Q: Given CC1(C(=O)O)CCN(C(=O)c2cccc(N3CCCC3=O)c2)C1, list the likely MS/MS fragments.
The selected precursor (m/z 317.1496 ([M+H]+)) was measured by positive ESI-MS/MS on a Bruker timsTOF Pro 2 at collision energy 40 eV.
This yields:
+++ >30% at m/z 160.0762	188.0711.
++ 5-30% at m/z 117.0659	132.0452	132.0811.
+ <5% at m/z 115.0546.
